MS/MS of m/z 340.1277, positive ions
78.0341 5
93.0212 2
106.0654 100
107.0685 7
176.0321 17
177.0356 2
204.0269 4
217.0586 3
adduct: [M+H]+
neutral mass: 339.1195
candidate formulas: C17H20F2NO2P (+1.3 ppm), C16H16F3N3O2 (+2.8 ppm), C12H22ClF4NO3 (-5.9 ppm), C14H24F2NO2PS (-8.6 ppm), C15H24ClF2NOS (-9.1 ppm); 64 CHNOPSFCl formulas within 10 ppm
formula: C16H16F3N3O2
name: N-methyl-N-[2-(pyridin-2-yl)ethyl]-6-(2,2,2-trifluoroethoxy)pyridine-2-carboxamide
smiles: CN(CCc1ccccn1)C(=O)c1cccc(OCC(F)(F)F)n1
instrument: Bruker timsTOF Pro 2
collision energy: 40 eV
ccs: 174.1
